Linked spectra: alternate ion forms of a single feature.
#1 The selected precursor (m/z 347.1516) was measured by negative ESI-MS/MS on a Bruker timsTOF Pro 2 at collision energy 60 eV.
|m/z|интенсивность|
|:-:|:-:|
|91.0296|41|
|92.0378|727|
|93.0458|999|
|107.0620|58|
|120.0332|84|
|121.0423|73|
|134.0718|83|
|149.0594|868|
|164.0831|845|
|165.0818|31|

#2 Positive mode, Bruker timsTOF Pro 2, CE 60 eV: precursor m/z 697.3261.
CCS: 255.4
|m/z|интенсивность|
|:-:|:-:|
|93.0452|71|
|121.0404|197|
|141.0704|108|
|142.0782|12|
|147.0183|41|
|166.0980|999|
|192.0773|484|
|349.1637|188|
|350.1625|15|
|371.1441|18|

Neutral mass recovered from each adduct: 348.1589 from 347.1516 as [M-H]-, 348.1594 from 697.3261 as [2M+H]+.
Predicted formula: C20H20N4O2
Which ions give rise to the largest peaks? from the [M-H]- precursor, 164.0831 C8H10N3O-; 134.0718 C7H8N3-; 120.0332 C6H4N2O-; 93.0458 C5H5N2-; 92.0378 C5H4N2-
Proposed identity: N,N-dimethyl-4-({[(naphthalen-2-yl)methyl]carbamoyl}amino)pyridine-2-carboxamide
2D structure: CN(C)C(=O)c1cc(NC(=O)NCc2ccc3ccccc3c2)ccn1
